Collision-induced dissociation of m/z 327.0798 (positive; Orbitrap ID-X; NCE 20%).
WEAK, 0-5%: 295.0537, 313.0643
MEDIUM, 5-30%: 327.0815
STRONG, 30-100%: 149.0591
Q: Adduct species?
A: [M+H]+
Q: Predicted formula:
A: C17H14N2O3S
Q: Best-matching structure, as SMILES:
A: COC(=O)c1ccc(CSc2nc(=O)c3ccccc3[nH]2)cc1
